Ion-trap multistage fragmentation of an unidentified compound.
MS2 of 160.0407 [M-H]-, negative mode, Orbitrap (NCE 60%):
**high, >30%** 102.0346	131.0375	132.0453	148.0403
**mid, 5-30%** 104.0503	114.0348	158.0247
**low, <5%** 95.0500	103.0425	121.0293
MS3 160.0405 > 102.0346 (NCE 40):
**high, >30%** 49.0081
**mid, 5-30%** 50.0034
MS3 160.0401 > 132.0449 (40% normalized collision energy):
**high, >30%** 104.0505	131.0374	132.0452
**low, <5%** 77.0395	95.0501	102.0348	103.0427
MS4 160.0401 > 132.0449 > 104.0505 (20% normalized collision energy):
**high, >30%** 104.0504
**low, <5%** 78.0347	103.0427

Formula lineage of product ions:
C9H6NO2- -(C2H2O2)-> C7H4N-
C9H6NO2- -(CO)-> C8H6NO- -(CO)-> C7H6N-
formula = C9H7NO2
name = 4-hydroxy-1H-indole-3-carbaldehyde
smiles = C(=O)c1c[nH]c2cccc(O)c12
